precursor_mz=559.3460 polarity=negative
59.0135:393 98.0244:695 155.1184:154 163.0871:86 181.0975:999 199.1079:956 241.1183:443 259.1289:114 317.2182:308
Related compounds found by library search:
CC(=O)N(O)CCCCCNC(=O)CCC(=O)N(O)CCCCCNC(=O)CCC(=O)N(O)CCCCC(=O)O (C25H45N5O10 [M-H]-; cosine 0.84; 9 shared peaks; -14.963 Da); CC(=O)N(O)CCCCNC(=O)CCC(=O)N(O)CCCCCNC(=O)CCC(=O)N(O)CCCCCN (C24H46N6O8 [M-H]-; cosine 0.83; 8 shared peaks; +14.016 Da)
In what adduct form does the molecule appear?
[M-H]-
Formula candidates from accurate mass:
C25H48N6O8 (-0.2 ppm), C30H54Cl2F4 (-1.1 ppm), C24H43F3N10O2 (+1.8 ppm), C25H52Cl2F2N6O (-2.7 ppm), C21H47F3N10O2S (-4.2 ppm); 88 CHNOPSFCl formulas within 5 ppm
So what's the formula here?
C25H48N6O8
Which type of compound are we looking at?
Organic acids and derivatives > Carboxylic acids and derivatives > Carboxylic acid derivatives
2D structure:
CC(=O)N(O)CCCCCNC(=O)CCC(=O)N(O)CCCCCNC(=O)CCC(=O)N(O)CCCCCN
Exam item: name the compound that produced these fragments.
deferoxamine
Associated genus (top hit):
Streptomyces
MS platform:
Orbitrap ID-X
Collision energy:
NCE 30
